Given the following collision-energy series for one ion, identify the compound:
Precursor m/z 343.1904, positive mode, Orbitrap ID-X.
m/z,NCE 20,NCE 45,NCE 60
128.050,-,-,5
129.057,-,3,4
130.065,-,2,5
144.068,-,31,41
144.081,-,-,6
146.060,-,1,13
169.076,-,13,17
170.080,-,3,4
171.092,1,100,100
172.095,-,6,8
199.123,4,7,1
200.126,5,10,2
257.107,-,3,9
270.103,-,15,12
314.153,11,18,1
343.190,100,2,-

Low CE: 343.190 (C22H23N4+) most intense. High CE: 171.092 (C11H11N2+) most intense.
1. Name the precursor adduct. [M+H]+
2. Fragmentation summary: 314.153 C20H18N4+, 270.103 C18H12N3+, 171.092 C11H11N2+, 169.076 C11H9N2+, 144.068 C9H8N2+
3. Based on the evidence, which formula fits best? C22H22N4
4. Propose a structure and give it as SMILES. CCn1c(=NN=c2ccc3ccccc3n2CC)ccc2ccccc21
